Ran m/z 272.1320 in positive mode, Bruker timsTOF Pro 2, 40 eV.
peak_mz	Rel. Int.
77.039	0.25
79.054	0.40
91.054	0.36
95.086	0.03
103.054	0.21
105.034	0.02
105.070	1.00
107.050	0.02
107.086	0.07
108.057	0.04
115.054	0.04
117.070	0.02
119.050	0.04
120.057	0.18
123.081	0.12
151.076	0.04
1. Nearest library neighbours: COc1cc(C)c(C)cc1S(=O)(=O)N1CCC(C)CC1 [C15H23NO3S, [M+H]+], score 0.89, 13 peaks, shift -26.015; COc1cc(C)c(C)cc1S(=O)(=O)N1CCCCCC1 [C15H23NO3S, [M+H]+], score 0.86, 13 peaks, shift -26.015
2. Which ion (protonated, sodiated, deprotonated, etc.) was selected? [M+H]+
3. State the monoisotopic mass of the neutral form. 271.1242
4. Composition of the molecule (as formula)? C13H21NO3S
5. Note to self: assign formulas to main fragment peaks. 123.081 C8H11O+; 120.057 C8H8O+; 115.054 C9H7+; 107.086 C8H11+; 105.070 C8H9+; 103.054 C8H7+; 91.054 C7H7+; 77.039 C6H5+
6. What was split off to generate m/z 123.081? C5H11NO2S
7. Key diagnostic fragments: 77.039 = phenyl
8. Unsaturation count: 4
9. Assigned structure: COc1cc(C)c(C)cc1S(=O)(=O)NCC(C)C
10. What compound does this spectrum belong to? 2-methoxy-4,5-dimethyl-N-(2-methylpropyl)benzene-1-sulfonamide
